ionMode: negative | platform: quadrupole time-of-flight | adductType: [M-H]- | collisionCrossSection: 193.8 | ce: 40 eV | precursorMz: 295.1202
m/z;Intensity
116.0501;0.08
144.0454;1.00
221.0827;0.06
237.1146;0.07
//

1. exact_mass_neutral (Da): 296.1273
2. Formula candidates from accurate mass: C16H16N4O2 (+0.5 ppm), C13H25FO2S2 (-1.8 ppm), C11H22FN2O4P (-8.9 ppm); 30 CHNOPSFCl formulas within 10 ppm
3. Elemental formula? C16H16N4O2
4. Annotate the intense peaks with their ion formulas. 237.1146 C14H13N4-, 221.0827 C13H9N4-, 144.0454 C9H6NO-, 116.0501 C8H6N-
5. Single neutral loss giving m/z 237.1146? C2H2O2
6. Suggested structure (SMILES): Cc1cc(NC(=O)COc2cnc3ccccc3c2)n(C)n1
